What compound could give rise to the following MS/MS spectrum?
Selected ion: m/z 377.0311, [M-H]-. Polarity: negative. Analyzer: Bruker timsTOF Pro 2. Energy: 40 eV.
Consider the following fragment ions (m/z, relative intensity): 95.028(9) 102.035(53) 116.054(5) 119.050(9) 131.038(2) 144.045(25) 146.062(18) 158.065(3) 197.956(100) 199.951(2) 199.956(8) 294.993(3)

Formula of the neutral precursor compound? C17H16BrFN2O2. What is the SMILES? C(=O)(NCCC(=O)NCc1ccccc1F)c1ccc(Br)cc1.
